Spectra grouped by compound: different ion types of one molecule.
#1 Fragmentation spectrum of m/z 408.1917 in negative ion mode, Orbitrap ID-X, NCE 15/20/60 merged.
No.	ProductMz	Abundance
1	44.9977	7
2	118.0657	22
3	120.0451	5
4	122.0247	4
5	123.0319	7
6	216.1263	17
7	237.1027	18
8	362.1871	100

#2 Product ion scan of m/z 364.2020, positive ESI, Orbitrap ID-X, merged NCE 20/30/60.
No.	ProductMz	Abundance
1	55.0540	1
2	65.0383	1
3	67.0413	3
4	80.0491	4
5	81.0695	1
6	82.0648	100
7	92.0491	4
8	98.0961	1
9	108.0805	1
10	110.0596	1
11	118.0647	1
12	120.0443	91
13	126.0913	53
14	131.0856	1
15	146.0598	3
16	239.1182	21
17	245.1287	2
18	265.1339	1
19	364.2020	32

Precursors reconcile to 363.1935 from 408.1917 as [M+HCOO]-; 363.1947 from 364.2020 as [M+H]+.
{"formula": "C22H25N3O2", "fragments": "from the [M+HCOO]- precursor, 362.1871 C22H24N3O2-, 237.1027 C15H13N2O-, 216.1263 C13H16N2O-, 120.0451 C7H6NO-, 118.0657 C8H8N-", "smiles": "O=C(CCC1CCNC1)Nc1ccc(C(=O)N2CCc3ccccc32)cc1"}
